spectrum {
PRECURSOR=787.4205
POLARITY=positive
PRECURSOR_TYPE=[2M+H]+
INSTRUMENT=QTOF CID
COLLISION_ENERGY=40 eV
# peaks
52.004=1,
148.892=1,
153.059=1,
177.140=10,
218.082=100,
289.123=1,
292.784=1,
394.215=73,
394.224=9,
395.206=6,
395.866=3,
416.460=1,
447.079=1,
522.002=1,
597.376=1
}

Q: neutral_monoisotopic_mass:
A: 393.2052
Q: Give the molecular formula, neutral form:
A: C23H27N3O3
Q: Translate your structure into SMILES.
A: Cc1cccc(N2CCN(Cc3ccc(NC(=O)C4(C(=O)O)CC4)cc3)CC2)c1
